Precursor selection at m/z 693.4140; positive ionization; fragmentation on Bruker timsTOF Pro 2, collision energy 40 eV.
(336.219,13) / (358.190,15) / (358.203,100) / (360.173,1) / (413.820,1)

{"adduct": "[2M+Na]+", "neutral_mass": "335.2121", "formula": "C17H26FN5O"}
